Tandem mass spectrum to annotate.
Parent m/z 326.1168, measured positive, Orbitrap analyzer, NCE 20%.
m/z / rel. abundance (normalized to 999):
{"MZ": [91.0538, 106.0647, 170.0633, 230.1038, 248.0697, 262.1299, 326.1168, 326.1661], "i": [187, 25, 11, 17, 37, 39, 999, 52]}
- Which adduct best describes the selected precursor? [M+H]+
- Empirical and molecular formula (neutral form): C17H16ClN5
- Which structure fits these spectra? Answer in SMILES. Clc1nc(NCc2ccccc2)nc(NCc2ccccc2)n1
